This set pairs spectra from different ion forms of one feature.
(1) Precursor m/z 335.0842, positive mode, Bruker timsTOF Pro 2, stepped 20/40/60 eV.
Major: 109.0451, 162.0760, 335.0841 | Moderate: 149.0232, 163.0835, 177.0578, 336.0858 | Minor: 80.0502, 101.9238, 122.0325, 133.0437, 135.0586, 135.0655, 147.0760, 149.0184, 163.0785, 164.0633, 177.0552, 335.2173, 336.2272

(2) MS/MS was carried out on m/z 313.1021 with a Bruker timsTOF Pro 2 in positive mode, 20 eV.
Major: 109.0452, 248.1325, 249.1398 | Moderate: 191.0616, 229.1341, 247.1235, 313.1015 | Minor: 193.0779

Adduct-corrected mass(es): 312.0950 from 335.0842 as [M+Na]+; 312.0948 from 313.1021 as [M+H]+.
Formula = C14H17FN2O3S
Fragments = from the [M+Na]+ precursor, 163.0835 C7H12N2NaO+; 109.0451 C7H6F+
Smiles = CC(C)(C)c1nnc(CS(=O)(=O)Cc2ccc(F)cc2)o1
